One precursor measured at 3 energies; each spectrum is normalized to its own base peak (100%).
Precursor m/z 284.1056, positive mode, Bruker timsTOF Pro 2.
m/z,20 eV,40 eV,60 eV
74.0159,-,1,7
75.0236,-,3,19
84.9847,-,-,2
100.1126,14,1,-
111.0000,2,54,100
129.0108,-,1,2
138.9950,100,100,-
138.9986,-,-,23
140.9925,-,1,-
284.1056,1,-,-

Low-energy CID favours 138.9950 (C7H4ClO+), whereas high-energy CID favours 111.0000 (C6H4Cl+).
Precursor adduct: [M+H]+. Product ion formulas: 138.9950 C7H4ClO+, 111.0000 C6H4Cl+, 100.1126 C6H14N+, 75.0236 C6H3+. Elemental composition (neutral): C14H18ClNO3. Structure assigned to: 2-[1-(4-chlorophenyl)-N-(2,2-dimethylpropyl)formamido]acetic acid. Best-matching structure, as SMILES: CC(C)(C)CN(CC(=O)O)C(=O)c1ccc(Cl)cc1.
